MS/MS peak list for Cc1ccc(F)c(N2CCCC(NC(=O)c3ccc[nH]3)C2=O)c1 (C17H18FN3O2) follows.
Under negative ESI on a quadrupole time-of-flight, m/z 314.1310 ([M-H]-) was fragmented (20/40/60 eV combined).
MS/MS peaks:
BIG PEAKS [30-100%]: 124.057,148.027,314.130
MID-SIZE PEAKS [5-30%]: 133.078,161.071,286.138
SMALL PEAKS [0-5%]: 91.030,91.032,93.022,104.040,104.051,109.042,109.045,189.067
